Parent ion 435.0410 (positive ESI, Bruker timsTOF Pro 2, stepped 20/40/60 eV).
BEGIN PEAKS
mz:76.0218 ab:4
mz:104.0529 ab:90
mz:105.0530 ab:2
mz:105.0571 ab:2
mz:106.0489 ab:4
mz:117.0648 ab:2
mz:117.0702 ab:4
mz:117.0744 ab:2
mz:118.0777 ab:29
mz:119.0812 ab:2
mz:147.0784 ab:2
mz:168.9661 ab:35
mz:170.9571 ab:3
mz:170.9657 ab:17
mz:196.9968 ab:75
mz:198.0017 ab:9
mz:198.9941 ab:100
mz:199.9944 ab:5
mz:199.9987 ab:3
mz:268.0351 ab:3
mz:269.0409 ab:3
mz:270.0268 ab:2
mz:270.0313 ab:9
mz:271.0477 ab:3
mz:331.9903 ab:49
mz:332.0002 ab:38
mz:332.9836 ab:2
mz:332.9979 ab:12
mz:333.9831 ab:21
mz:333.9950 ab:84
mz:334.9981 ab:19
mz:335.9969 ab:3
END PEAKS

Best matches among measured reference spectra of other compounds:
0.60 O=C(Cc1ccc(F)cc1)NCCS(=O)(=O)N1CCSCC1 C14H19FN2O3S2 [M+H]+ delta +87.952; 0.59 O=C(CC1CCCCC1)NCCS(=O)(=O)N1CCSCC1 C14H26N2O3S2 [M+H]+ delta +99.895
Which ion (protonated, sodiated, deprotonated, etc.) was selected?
[M+H]+
What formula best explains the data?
C16H23BrN2O3S2
Note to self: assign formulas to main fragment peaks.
196.9968 C9H10Br+; 118.0777 C9H10+; 104.0529 C4H10NS+
Which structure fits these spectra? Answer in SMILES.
CC(C)(C(=O)NCCS(=O)(=O)N1CCSCC1)c1cccc(Br)c1
